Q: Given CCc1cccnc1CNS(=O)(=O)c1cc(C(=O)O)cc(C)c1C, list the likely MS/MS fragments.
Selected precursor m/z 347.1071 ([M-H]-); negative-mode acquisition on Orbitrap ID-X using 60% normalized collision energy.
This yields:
m/z: 63.9620, 64.9698, 77.9652, 78.9730, 79.9809, 120.0817, 135.0927, 184.0439
INTENSITY: 999, 132, 46, 141, 155, 163, 92, 677
